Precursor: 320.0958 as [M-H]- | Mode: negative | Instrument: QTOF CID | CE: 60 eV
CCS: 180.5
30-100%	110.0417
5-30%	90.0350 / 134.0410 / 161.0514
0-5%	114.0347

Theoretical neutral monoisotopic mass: 321.1026
Formula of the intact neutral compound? C17H12FN5O
Suggested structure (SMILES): C(=O)(Nc1ccc2nccn2c1)c1ccn(-c2ccc(F)cc2)n1
